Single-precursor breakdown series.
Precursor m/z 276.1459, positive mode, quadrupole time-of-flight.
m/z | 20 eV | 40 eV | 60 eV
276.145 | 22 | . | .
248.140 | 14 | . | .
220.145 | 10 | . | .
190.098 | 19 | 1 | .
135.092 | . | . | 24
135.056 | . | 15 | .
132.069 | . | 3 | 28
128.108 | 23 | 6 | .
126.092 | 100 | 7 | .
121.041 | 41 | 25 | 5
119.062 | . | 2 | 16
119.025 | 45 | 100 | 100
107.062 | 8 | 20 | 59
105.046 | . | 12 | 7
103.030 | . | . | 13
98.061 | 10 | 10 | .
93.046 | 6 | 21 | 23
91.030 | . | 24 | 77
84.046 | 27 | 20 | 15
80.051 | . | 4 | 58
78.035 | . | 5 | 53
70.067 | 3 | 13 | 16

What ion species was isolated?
[M+H]+
Peak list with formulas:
128.108 C7H14NO+, 126.092 C7H12NO+, 98.061 C5H8NO+, 84.046 C4H6NO+, 80.051 C5H6N+, 78.035 C5H4N+, 70.067 C4H8N+
Formula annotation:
C13H17N5O2
Assigned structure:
N1(C(=O)c2ccc3nnnn3c2)CCCOC(CC)C1
